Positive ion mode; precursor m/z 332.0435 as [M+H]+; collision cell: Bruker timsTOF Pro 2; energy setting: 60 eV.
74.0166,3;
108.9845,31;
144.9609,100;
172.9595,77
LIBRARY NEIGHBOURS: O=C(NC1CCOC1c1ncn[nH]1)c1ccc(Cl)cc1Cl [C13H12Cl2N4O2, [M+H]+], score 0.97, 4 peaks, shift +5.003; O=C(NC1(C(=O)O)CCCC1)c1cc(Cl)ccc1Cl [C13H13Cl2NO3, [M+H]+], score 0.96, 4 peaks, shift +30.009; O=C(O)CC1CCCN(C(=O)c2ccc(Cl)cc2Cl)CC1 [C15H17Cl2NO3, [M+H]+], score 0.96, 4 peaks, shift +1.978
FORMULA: C14H15Cl2NO4
FRAGMENTS: 144.9609 C6H3Cl2+, 108.9845 C6H2Cl+, 74.0166 C6H2+
SMILES: O=C(O)CN(C(=O)c1ccc(Cl)cc1Cl)C1CCOCC1
